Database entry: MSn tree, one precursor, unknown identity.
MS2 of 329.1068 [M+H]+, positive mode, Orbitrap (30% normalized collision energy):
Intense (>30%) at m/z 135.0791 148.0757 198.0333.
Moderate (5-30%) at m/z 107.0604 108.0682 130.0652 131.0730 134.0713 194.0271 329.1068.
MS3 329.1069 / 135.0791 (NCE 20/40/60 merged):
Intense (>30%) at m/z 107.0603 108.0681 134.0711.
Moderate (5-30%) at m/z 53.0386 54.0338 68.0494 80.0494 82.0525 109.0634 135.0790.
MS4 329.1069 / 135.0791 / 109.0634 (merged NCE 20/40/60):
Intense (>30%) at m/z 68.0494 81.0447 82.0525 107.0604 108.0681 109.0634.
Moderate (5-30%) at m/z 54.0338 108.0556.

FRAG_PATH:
C16H17N4O2S+, minus C9H8NO2S gives C7H9N3+, minus C2H2 gives C5H7N3+
Formula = C16H16N4O2S
Smiles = c1(S(=O)(=O)Nc2cnc(C3CC3)nc2)cccc2ccn(C)c12
